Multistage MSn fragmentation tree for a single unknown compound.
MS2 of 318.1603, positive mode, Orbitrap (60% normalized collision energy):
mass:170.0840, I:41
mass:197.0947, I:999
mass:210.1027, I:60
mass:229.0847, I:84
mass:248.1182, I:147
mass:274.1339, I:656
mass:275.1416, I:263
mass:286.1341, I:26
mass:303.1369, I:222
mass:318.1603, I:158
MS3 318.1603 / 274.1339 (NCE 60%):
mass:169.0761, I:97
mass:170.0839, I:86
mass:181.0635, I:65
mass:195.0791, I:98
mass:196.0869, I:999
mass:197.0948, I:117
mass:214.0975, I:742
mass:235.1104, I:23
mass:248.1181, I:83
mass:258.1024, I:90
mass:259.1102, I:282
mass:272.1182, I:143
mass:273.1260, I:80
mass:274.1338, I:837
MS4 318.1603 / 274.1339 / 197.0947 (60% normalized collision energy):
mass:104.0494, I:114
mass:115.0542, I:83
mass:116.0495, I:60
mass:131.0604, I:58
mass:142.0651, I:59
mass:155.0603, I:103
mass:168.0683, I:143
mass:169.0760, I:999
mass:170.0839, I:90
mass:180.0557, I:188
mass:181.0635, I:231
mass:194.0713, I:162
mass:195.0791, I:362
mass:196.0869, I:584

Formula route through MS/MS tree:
C20H20N3O+, minus C2H4O gives C18H16N3+, minus C6H5 gives C12H11N3+
1. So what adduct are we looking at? [M+H]+
2. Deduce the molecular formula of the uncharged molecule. C20H19N3O
3. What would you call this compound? 3-(4-methoxyphenyl)-2,5,7-trimethyl-3H-pyrido[4,3,2-de]quinazoline
4. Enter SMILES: COc1ccc(N2C(C)=Nc3ccc(C)c4nc(C)cc2c34)cc1
